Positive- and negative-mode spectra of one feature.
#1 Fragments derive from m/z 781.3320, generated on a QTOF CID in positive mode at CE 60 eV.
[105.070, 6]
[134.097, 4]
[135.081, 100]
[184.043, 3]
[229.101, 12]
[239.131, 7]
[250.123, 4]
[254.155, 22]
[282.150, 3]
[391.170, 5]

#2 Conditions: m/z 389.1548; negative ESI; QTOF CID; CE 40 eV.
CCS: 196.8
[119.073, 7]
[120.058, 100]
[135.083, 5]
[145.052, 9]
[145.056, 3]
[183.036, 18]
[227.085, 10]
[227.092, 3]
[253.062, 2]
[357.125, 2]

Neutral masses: 390.1624 from 781.3320 as [2M+H]+; 390.1621 from 389.1548 as [M-H]-.
{"formula": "C20H26N2O4S", "fragments": "from the [M-H]- precursor, 227.085 C10H15N2O2S-; 183.036 C8H9NO2S-; 135.083 C9H11O-; 120.058 C8H8O-", "smiles": "COc1ccc(C)cc1CC(=O)Nc1cc(S(=O)(=O)N(C)C)cc(C)c1C"}
